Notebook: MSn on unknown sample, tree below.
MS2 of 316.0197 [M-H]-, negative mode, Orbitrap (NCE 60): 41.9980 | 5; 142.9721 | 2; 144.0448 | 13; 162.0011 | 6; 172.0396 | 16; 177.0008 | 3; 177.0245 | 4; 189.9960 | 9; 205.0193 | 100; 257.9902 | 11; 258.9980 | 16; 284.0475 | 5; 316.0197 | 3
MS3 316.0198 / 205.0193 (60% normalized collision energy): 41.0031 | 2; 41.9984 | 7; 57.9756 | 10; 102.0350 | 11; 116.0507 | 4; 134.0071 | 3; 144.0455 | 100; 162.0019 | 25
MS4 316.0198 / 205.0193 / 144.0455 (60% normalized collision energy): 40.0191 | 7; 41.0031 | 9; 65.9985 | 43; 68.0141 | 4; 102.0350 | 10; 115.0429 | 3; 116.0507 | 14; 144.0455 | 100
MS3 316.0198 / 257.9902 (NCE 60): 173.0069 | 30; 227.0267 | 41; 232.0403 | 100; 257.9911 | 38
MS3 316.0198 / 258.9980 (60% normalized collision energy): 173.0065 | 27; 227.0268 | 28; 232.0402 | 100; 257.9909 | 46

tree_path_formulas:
C16H11ClNO2S-, minus C6H4Cl gives C10H7NO2S-, minus CHOS gives C9H6NO-
C16H11ClNO2S-, minus C2H3NO gives C14H8ClOS-
Question: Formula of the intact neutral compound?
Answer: C16H12ClNO2S
Question: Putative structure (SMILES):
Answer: Cn1c(=O)c(Sc2ccc(Cl)cc2)c(O)c2ccccc21
